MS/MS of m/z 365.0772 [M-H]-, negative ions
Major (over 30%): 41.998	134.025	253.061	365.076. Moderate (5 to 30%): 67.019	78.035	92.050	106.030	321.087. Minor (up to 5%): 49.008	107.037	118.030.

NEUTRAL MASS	366.0852
CANDIDATE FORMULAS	C21H19O2PS (+0.4 ppm), C18H9F3N6 (+1.1 ppm), C19H14N2O6 (-1.9 ppm), C8H24ClN6O2PS2 (+4.5 ppm); 75 CHNOPSFCl formulas within 5 ppm
FORMULA	C19H14N2O6
DIAGNOSTIC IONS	41.998 = cyanate
CLASS	Benzenoids > Benzene and substituted derivatives > Anilides
SMILES	O=C(Nc1ccc(O)c(C(=O)O)c1)c1cccc(NC(=O)c2ccco2)c1
INSTRUMENT	Orbitrap ID-X, MSn scans merged into one pseudo-MS2
COLLISION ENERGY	merged NCE 20/30/40/60
